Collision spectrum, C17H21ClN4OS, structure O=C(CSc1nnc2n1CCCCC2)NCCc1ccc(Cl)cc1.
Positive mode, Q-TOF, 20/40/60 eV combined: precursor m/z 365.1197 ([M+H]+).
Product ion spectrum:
Dominant, over 30% at m/z 182.0754,210.0702,365.1200.
Intermediate, 5 to 30% at m/z 96.0810,103.0545,139.0314.
Minor, up to 5% at m/z 138.1030,168.0595.
CCS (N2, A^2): 176.6
